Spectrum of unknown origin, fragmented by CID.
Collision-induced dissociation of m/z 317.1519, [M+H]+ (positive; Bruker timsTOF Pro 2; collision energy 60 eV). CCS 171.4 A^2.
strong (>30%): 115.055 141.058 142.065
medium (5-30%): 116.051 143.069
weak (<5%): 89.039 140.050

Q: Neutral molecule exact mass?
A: 316.1436
Q: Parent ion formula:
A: C18H17N6+
Q: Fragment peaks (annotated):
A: 142.065 C10H8N+; 141.058 C10H7N+
Q: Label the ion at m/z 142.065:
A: C10H8N+
Q: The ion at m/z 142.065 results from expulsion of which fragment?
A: C8H9N5
Q: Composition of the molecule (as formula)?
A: C18H16N6
Q: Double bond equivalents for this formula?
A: 14
Q: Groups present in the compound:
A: benzene ring; pyridine; imidazole; pyrimidine
Q: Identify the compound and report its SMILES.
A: c1cnc2c(CNc3ncnc4c3ncn4C3CC3)cccc2c1
